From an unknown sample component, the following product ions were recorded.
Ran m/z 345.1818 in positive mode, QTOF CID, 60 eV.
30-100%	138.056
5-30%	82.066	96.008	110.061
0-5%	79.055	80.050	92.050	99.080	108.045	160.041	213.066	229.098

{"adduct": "[M+H]+", "formula": "C19H24N2O4", "groups": "amide, benzene ring", "name": "N-{4-[(oxan-4-yl)methoxy]phenyl}-5-(propan-2-yl)-1,3-oxazole-4-carboxamide", "smiles": "CC(C)c1ocnc1C(=O)Nc1ccc(OCC2CCOCC2)cc1"}
